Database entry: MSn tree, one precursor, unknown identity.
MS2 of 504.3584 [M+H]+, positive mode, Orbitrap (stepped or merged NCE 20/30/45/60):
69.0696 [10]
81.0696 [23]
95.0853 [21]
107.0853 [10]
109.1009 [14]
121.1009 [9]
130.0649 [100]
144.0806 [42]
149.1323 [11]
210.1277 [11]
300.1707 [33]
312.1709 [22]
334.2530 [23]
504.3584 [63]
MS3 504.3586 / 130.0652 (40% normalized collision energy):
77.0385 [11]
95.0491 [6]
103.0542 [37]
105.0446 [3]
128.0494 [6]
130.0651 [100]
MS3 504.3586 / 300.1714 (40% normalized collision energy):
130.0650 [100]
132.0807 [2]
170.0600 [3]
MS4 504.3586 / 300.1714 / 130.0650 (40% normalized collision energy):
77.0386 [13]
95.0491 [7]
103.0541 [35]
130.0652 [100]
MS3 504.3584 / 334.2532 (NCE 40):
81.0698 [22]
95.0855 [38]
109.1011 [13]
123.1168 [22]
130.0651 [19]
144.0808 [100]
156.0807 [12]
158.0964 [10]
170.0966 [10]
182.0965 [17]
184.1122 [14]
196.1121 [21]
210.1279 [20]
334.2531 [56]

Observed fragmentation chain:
C32H46N3O2+, minus C23H38N2O2 gives C9H8N+
C32H46N3O2+, minus C15H24 gives C17H22N3O2+, minus C8H14N2O2 gives C9H8N+
C32H46N3O2+, minus C8H14N2O2 gives C24H32N+
Formula: C32H45N3O2
Smiles: CC(C)CC1NC(=O)C2CC34CC5C6(C)CCCC(C)(C)C6CCC5(C)N(c5ccccc53)C4N2C1=O
